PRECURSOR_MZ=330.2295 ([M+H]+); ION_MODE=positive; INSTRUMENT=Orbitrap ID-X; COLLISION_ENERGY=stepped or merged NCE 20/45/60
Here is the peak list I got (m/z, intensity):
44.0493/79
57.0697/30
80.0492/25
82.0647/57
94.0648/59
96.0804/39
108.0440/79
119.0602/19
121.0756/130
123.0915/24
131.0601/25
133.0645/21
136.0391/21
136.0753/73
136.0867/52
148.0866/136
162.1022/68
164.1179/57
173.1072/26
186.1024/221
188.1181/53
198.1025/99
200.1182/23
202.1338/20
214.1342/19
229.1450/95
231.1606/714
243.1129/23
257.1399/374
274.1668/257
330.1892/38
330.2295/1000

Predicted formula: C18H27N5O. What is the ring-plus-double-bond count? 8. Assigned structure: CC(C)(C)NC(=O)N1CC2CN(c3ccc(C4CC4)nn3)CC2C1.
